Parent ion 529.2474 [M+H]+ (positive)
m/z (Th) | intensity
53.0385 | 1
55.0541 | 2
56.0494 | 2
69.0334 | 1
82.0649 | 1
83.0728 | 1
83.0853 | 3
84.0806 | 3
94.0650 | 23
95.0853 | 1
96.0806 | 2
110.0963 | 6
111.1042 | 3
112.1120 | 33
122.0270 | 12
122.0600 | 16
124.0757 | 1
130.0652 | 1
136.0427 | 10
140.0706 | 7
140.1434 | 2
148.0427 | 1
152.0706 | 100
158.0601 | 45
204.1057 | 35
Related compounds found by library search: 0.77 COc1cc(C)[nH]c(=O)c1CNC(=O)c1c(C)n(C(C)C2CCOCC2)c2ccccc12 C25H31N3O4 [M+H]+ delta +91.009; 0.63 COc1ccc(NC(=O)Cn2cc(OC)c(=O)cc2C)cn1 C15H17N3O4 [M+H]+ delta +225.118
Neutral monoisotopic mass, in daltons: 528.2406
Formulas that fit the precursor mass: C19H37F5N4O5S (-0.7 ppm), C27H36N4O5S (-1.0 ppm), C21H42Cl2N6O3S (-2.8 ppm), C24H43Cl2F5S (+3.5 ppm); 168 CHNOPSFCl formulas within 5 ppm
From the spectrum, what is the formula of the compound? C27H36N4O5S
Please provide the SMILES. CCS(=O)(=O)N1CCC(C(C)n2c(C)c(C(=O)NCc3c(OC)cc(C)[nH]c3=O)c3ccccc32)CC1
MS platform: Orbitrap ID-X
Energy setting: 60% (normalized)
